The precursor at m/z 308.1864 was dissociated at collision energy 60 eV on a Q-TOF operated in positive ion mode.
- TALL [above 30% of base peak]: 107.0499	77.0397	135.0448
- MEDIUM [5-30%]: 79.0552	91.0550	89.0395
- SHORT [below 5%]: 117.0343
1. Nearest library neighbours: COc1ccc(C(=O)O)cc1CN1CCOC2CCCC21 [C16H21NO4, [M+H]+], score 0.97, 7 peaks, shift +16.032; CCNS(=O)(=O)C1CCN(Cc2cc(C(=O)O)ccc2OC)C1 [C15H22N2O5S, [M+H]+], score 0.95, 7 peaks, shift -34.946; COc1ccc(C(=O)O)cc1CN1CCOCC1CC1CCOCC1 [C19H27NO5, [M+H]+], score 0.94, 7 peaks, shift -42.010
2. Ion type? [M+H]+
3. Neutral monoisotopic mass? 307.1784
4. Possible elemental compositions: C14H26FNO5 (-1.2 ppm), C17H25NO4 (+2.5 ppm), C15H22FN5O (-5.6 ppm), C18H26FNS (+6.9 ppm), C12H23F2N5O2 (-9.3 ppm); 15 CHNOPSFCl formulas within 10 ppm
5. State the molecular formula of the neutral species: C17H25NO4
6. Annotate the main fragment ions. 135.0448 C8H7O2+, 117.0343 C8H5O+, 107.0499 C7H7O+, 91.0550 C7H7+, 89.0395 C7H5+, 79.0552 C6H7+, 77.0397 C6H5+
7. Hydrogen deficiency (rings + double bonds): 6
8. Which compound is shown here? 4-methoxy-3-{[2-(propan-2-yl)-1,4-oxazepan-4-yl]methyl}benzoic acid
9. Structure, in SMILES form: C1CCN(Cc2cc(C(=O)O)ccc2OC)CC(C(C)C)O1
